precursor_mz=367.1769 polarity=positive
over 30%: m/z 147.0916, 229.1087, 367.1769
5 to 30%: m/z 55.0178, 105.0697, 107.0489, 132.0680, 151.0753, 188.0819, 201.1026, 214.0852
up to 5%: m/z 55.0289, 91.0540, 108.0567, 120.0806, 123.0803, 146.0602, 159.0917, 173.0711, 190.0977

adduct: [M+H]+
neutral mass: 366.1692
candidate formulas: C20H22N4O3 (+1.2 ppm), C12H26F4N4O2S (-4.5 ppm), C19H26O7 (+4.8 ppm); 33 CHNOPSFCl formulas within 5 ppm
formula: C20H22N4O3
fragments: 229.1087 C12H13N4O+, 188.0819 C10H10N3O+, 151.0753 C9H11O2+, 107.0489 C7H7O+, 105.0697 C8H9+
smiles: COc1ccc(Cc2n[nH]c(Nc3cc(C)cc(C)c3)nc2=O)cc1OC
instrument: Orbitrap ID-X
collision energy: merged NCE 20/45/60
